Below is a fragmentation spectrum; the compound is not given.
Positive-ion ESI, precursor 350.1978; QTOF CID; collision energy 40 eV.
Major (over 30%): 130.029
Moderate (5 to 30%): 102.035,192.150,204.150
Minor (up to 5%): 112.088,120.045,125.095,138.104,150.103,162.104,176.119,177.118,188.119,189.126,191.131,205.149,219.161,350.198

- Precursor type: [M+H]+
- Which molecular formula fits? C20H23N5O
- Translate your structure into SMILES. CC(C)c1n[nH]c(C2CN(C(=O)c3ccc(C#N)cc3)CC2C2CC2)n1
